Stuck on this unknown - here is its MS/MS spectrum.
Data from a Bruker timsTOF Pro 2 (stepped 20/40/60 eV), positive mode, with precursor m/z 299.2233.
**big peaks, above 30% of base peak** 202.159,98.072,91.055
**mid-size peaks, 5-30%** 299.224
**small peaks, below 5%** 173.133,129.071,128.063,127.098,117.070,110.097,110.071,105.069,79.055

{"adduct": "[M+H]+", "formula": "C18H26N4", "smiles": "Cc1nnc(CNC2CCCCC2Cc2ccccc2)n1C"}
